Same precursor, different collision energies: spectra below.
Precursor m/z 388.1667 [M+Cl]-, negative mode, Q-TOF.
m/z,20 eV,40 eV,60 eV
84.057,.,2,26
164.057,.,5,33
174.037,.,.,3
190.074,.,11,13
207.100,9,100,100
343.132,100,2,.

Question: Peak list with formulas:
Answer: 190.074 C8H8N5O-, 84.057 C3H6N3-
Question: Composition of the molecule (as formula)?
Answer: C18H23N7O
Question: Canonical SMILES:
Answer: Cc1nnc2n1CC(C(=O)NCCc1nn(C)c3ccccc13)N(C)C2
